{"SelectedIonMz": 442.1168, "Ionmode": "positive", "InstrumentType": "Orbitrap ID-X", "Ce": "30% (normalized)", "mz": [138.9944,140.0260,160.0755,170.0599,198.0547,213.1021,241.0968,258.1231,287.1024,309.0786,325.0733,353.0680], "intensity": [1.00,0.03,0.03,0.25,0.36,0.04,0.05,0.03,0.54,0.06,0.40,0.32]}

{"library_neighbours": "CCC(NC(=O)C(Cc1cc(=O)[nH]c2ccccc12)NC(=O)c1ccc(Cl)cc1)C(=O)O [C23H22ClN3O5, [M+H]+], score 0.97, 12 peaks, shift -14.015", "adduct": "[M+H]+", "formula": "C22H20ClN3O5", "fragments": "353.0680 C19H14ClN2O3+, 325.0733 C18H14ClN2O2+, 309.0786 C18H14ClN2O+, 287.1024 C15H15N2O4+, 241.0968 C14H13N2O2+, 198.0547 C12H8NO2+, 170.0599 C11H8NO+, 138.9944 C7H4ClO+", "smiles": "CC(NC(=O)C(Cc1cc(=O)[nH]c2ccccc12)NC(=O)c1ccc(Cl)cc1)C(=O)O"}
